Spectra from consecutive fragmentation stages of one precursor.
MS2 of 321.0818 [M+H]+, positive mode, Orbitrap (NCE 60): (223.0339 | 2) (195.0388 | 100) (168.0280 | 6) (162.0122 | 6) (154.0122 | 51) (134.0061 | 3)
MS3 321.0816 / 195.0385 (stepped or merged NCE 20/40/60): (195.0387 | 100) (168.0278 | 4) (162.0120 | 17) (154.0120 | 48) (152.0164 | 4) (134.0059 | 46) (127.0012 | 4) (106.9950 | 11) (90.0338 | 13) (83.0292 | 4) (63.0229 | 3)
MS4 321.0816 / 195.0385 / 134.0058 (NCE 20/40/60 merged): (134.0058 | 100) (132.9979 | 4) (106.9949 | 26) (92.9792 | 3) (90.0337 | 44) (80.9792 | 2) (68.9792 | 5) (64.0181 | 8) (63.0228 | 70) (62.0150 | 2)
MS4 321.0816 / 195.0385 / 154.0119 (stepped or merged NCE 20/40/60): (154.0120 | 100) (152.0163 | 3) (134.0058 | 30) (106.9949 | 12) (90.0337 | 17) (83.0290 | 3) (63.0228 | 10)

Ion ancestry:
C14H14FN4O2S+, minus C5H6N2O2 gives C9H8FN2S+, minus C2H4FN gives C7H4NS+
C14H14FN4O2S+, minus C5H6N2O2 gives C9H8FN2S+, minus C2H3N gives C7H5FNS+
Formula	C14H13FN4O2S
Smiles	Cc1cc(NC(=O)CN(C)c2nc3c(F)cccc3s2)no1
